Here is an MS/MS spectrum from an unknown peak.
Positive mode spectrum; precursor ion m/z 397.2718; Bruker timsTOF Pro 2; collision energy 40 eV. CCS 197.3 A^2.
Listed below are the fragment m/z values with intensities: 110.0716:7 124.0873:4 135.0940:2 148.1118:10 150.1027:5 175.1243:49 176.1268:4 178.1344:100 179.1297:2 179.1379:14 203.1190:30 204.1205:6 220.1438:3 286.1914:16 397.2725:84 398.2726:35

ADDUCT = [M+H]+
NEUTRAL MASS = 396.2638
PRECURSOR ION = C22H33N6O+
FRAGMENTS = 203.1190 C12H15N2O+; 178.1344 C10H16N3+; 175.1243 C11H15N2+
FORMULA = C22H32N6O
GROUPS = amide, pyridine, piperidine, pyrazole
SMILES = C1CC(NC(=O)c2ccnc(N3CCCC(C)C3)c2)CN(c2cc(C)nn2C)C1
